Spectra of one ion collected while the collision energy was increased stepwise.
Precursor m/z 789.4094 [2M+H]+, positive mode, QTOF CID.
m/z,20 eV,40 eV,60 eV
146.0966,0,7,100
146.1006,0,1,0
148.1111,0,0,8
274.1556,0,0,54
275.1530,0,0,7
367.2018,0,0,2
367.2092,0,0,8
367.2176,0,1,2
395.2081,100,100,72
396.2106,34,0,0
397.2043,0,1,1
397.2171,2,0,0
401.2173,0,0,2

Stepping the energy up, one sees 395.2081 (C22H27N4O3+) lose its lead to 146.0966 (C10H12N+).
1. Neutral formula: C22H26N4O3
2. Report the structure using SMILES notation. Cn1ccc(C(=O)N2CCN(C3CCCN(c4ccccc4)C3=O)CC2)cc1=O
